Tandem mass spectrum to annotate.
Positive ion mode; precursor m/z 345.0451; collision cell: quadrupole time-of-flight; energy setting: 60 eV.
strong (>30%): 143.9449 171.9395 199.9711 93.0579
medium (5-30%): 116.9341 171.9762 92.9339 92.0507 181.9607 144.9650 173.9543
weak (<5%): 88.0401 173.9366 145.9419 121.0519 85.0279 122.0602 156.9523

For [M+H]+ the neutral molecule weighs 345.0451 - 1.0073 = 344.0378.
The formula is C13H17BrN2O4 (+1.9 ppm, RDBE 6).
Assign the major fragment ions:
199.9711 C7H7BrNO+, loss of C6H11NO3
171.9762 C6H7BrN+, loss of C7H11NO4
171.9395 C5H3BrNO+, loss of C8H15NO3
143.9449 C4H3BrN+, loss of C9H15NO4
93.0579 C6H7N+, loss of C7H11BrNO4
Matched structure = 2-[4-(4-bromo-1-ethyl-1H-pyrrole-2-carbonyl)morpholin-2-yl]acetic acid, C13H17BrN2O4, CCn1cc(Br)cc1C(=O)N1CCOC(CC(=O)O)C1
